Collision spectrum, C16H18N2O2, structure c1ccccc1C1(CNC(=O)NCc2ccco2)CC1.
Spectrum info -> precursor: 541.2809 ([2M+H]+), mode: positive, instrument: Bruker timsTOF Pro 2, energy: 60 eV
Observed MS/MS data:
strong (>30%): 148.113 [C10H14N+]
medium (5-30%): 81.035 [C5H5O+] 91.055 [C7H7+] 106.066 131.087 [C10H11+]
weak (<5%): 85.041 [C3H5N2O+] 116.062 [C9H8+] 119.075 [C8H9N+] 120.082 [C8H10N+] 149.127
CCS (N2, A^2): 231.6
